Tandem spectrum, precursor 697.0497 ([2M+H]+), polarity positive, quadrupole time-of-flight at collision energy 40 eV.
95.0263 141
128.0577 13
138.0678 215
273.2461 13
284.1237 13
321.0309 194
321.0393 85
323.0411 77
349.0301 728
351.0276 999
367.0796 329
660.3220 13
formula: C14H13BrN4O2
groups: amide; lactam; benzene ring; piperazine; pyrazole; aryl bromide
smiles: O=C1NCCN(C(=O)c2cn[nH]c2)C1c1cccc(Br)c1
